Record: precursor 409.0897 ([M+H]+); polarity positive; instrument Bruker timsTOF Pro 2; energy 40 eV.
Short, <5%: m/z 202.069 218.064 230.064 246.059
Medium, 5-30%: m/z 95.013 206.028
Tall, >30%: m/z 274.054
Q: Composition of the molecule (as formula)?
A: C18H20N2O5S2
Q: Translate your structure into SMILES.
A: O=C(Nc1sc2c(c1C(=O)NC1CCS(=O)(=O)C1)CCCC2)c1ccco1
